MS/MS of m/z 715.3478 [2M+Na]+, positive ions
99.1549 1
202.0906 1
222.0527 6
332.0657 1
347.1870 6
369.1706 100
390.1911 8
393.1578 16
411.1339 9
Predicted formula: C18H23FN4O2. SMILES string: COc1cc(N2CCN(C(=O)c3cnn(C(C)C)c3)CC2)ccc1F. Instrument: Bruker timsTOF Pro 2. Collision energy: 20/40/60 eV combined. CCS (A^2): 270.5.
